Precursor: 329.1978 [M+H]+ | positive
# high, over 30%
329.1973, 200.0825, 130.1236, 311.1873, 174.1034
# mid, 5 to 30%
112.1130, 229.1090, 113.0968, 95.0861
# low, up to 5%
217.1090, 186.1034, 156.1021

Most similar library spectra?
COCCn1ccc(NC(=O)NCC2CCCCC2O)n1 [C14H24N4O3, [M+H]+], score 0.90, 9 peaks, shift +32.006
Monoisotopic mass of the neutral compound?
328.1899
Candidate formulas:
C13H27F3N4S (-1.0 ppm), C12H30Cl2N6 (-1.1 ppm), C18H24N4O2 (+1.8 ppm); 29 CHNOPSFCl formulas within 10 ppm
Which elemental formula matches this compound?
C18H24N4O2
Neutral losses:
H2O (water) to 311.1873
Propose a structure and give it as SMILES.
CCC1(CO)CCCN1C(=O)Nc1cn(C)nc1-c1ccccc1
Instrument:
Bruker timsTOF Pro 2
Energy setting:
20 eV
Collision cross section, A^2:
178.8
